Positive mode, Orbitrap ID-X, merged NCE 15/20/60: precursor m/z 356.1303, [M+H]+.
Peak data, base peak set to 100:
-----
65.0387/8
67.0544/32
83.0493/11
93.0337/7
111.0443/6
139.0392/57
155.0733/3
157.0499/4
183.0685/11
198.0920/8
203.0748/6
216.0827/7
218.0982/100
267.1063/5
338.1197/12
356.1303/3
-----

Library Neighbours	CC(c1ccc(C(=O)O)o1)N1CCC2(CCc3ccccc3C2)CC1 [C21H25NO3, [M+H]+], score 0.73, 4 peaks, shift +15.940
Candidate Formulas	C10H19F2N7O3S (-2.2 ppm), C18H23F2NS2 (-2.7 ppm), C12H17N7O6 (-2.8 ppm), C20H18FNO4 (+2.9 ppm), C8H18F5N7OS (+4.7 ppm); 40 CHNOPSFCl formulas within 5 ppm
Formula	C20H18FNO4
Fragments	218.0982 C13H13FNO+; 139.0392 C7H7O3+; 67.0544 C5H7+
Name	Vidofludimus
Smiles	COc1cccc(-c2ccc(NC(=O)C3=C(C(=O)O)CCC3)c(F)c2)c1
